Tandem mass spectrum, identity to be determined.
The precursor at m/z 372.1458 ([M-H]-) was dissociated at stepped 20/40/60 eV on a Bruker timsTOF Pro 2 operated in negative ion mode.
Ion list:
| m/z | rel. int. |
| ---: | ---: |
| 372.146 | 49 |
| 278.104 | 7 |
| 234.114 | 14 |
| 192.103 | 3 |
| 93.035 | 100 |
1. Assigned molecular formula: C20H23NO6
2. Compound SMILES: Cc1oc(C(=O)N(CC(=O)O)C2CCOCC2)cc1COc1ccccc1
